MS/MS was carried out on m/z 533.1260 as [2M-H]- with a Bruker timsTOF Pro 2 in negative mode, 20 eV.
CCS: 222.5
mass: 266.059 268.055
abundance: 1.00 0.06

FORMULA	C13H14ClNO3
